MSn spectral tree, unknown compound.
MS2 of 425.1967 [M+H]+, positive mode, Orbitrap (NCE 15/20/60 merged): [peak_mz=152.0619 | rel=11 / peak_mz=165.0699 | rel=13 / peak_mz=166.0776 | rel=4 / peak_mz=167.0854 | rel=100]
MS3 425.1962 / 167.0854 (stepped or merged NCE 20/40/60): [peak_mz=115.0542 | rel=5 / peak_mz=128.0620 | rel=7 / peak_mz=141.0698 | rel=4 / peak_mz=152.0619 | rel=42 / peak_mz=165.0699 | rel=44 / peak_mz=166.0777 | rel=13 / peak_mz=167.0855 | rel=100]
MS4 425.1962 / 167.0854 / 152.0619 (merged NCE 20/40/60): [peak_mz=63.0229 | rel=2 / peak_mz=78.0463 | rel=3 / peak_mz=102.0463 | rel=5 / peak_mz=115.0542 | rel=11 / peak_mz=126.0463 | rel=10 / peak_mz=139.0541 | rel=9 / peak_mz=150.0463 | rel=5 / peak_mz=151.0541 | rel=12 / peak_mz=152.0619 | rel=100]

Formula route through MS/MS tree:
C26H25N4O2+, minus C13H14N4O2 gives C13H11+, minus CH3 gives C12H8+
1. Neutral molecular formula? C26H24N4O2
2. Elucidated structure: O=C(c1n[nH]c(=O)c2ccccc12)N1CCN(C(c2ccccc2)c2ccccc2)CC1
